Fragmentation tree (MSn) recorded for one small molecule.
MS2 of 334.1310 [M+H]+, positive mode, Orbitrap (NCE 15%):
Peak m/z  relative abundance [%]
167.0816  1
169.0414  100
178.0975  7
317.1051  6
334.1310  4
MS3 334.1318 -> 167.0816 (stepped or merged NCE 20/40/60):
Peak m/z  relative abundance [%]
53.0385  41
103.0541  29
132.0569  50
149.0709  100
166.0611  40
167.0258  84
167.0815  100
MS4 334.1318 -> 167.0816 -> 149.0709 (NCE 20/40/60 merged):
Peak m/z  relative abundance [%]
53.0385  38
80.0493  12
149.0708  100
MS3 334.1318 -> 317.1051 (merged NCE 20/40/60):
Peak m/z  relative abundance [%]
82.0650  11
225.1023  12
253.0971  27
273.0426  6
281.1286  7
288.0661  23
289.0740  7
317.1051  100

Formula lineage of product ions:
C17H21ClN3O2+ -(H3N)-> C17H18ClN2O2+
Deduce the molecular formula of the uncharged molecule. C17H20ClN3O2. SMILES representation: CCOc1cc(Cl)ccc1CNC(=O)c1cc(C2CC2)n(C)n1.
